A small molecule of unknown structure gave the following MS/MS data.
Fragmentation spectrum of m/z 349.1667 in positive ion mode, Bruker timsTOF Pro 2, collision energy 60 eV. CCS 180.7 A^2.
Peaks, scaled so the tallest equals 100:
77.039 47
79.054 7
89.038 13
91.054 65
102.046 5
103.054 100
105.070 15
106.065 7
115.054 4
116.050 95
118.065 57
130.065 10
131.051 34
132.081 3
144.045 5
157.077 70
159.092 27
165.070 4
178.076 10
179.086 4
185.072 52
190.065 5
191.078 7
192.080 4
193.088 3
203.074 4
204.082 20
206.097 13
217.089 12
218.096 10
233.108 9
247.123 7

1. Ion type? [M+H]+
2. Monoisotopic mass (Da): 348.1586
3. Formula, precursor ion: C20H21N4O2+
4. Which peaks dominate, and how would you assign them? 157.077 C10H9N2+; 116.050 C8H6N+; 103.054 C8H7+
5. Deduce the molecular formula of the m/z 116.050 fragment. C8H6N+
6. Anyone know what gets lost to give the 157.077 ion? C10H12N2O2
7. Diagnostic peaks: 91.054 = benzyl/tropylium, 77.039 = phenyl
8. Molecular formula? C20H20N4O2
9. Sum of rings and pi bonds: 13
10. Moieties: amide; benzene ring; imidazole
11. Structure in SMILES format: O=C(NCCc1cccc(C(N)=O)c1)c1cnc(C)n1-c1ccccc1
